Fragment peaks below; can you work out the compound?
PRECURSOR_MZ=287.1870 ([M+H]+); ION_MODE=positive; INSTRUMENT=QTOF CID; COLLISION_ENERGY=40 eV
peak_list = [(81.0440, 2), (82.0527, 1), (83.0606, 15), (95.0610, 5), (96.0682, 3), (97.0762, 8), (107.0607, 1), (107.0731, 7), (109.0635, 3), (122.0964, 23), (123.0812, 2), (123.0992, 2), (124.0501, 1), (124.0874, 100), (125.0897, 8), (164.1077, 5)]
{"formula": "C16H22N4O", "smiles": "Cc1cccc(NC(=O)CC(C)Nc2cnn(C)c2)c1C", "name": "N-(2,3-dimethylphenyl)-3-[(1-methyl-1H-pyrazol-4-yl)amino]butanamide"}
